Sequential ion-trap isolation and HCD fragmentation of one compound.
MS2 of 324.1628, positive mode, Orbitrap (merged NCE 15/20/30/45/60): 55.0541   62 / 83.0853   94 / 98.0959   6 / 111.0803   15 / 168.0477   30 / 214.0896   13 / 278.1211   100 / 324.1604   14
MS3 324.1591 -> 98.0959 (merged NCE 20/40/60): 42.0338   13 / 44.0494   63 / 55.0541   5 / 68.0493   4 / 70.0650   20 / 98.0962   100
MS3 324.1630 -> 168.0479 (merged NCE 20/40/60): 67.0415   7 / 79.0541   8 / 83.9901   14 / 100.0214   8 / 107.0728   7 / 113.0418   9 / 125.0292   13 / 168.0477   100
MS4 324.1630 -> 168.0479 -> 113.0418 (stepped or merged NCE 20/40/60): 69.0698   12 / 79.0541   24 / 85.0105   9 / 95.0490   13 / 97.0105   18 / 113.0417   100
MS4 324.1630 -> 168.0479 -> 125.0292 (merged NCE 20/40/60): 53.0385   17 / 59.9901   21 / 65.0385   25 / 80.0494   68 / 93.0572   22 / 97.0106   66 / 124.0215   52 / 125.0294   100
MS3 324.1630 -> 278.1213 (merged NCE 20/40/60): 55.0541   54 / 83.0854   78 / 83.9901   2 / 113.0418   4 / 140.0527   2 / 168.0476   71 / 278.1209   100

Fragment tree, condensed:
C17H26NO3S+ -(C11H14O3S)-> C6H12N+
C17H26NO3S+ -(C9H16O2)-> C8H10NOS+ -(C2HNO)-> C6H9S+
C17H26NO3S+ -(C9H16O2)-> C8H10NOS+ -(C2H3O)-> C6H7NS+
C17H26NO3S+ -(C2H6O)-> C15H20NO2S+
Adduct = [M+H]+
Formula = C17H25NO3S
Smiles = CCOC(=O)c1cc(C(C)C)sc1NC(=O)C1CCCCC1
